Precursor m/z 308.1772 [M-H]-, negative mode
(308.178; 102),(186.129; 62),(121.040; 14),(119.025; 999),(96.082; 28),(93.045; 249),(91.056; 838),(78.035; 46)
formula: C19H23N3O
precursor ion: C19H22N3O-
fragments: 119.025 C6H3N2O-; 93.045 C5H5N2-; 91.056 C7H7-
name: 3-methyl-2-(4-methylphenyl)-N-(pyridin-4-yl)piperidine-1-carboxamide
smiles: Cc1ccc(C2C(C)CCCN2C(=O)Nc2ccncc2)cc1
instrument: Bruker timsTOF Pro 2
collision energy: 40 eV
ccs: 184.5
